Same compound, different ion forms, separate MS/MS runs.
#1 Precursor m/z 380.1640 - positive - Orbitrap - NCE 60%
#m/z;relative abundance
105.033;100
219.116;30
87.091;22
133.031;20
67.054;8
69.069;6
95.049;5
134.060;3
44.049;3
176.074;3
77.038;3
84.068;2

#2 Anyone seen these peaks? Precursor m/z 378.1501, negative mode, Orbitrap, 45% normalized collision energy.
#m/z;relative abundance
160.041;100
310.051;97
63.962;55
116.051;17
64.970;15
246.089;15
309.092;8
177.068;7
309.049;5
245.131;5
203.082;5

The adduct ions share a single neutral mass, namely 379.1567 from 380.1640 as [M+H]+, 379.1574 from 378.1501 as [M-H]-.
Q: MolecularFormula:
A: C18H25N3O4S
Q: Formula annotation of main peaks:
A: from the [M+H]+ precursor, 219.116 C9H19N2O2S+; 133.031 C5H9O2S+; 105.033 C7H5O+; 87.091 C4H11N2+; 67.054 C5H7+
Q: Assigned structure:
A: O=C(NCC(=O)N1CCN(C2CCS(=O)(=O)CC2)CC1)c1ccccc1
